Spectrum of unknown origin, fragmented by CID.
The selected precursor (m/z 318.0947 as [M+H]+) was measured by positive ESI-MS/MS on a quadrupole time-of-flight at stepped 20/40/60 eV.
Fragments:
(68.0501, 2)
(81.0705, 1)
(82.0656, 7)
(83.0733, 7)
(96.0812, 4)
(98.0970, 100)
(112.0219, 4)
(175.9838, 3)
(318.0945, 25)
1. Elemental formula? C12H19N3O3S2
2. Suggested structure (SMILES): CC1(C)CCNC1C(=O)NCc1ccc(S(N)(=O)=O)s1
